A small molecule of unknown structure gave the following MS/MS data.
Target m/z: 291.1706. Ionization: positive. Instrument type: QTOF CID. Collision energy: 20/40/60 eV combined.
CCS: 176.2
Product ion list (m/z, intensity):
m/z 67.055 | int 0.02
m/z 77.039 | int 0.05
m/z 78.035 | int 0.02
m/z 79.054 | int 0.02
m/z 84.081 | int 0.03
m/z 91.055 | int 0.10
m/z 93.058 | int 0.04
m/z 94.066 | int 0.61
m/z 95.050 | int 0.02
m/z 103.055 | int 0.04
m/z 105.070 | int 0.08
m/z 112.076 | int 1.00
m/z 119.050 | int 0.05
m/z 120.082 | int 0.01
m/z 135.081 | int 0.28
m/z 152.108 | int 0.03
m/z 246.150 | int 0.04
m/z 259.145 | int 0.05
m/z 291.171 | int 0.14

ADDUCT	[M+H]+
NEUTRAL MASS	290.1630
PRECURSOR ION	C16H23N2O3+
FRAGMENTS	135.081 C9H11O+; 112.076 C6H10NO+; 105.070 C8H9+; 94.066 C6H8N+; 91.055 C7H7+
DIAGNOSTIC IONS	91.055 = benzyl/tropylium, 77.039 = phenyl
FORMULA	C16H22N2O3
RDBE	7
GROUPS	amide, methoxy, secondary amine, benzene ring, pyrrolidine
SMILES	c1(COC)ccc(CNC(=O)C2CC3OCCC3N2)cc1
NAME	rac-(3aR,5R,6aR)-N-{[4-(methoxymethyl)phenyl]methyl}-hexahydro-2H-furo[3,2-b]pyrrole-5-carboxamide
